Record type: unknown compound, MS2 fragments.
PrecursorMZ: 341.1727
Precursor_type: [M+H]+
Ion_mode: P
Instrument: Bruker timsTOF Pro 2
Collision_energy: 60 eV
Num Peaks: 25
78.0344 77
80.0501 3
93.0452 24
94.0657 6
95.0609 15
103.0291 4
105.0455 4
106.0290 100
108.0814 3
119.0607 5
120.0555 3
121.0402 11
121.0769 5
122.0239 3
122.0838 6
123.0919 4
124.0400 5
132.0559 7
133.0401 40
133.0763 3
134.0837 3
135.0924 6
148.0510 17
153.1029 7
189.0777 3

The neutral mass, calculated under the [M+H]+ assumption, is 341.1727 - 1.0073 = 340.1654 Da.
formula_candidates=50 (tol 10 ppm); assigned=C17H20N6O2; error=+1.9 ppm; rdbe=11
Interpreting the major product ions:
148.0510 C7H6N3O+, loss of C10H15N3O
133.0401 C7H5N2O+, loss of C10H16N4O
106.0290 C6H4NO+, loss of C11H17N5O
93.0452 C5H5N2+, loss of C12H16N4O2
78.0344 C5H4N+, loss of C12H17N5O2
Structure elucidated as Cc1noc(-c2cccnc2NCC2CCOC2c2cnn(C)c2)n1; its formula is C17H20N6O2.
